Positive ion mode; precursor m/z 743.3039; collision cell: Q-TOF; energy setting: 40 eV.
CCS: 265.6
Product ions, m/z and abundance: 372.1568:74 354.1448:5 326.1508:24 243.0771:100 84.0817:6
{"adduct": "[2M+H]+", "formula": "C19H21N3O5", "smiles": "Cc1nc(C)c(C(=O)Nc2cccc(C(=O)N3CCCCC3C(=O)O)c2)o1"}
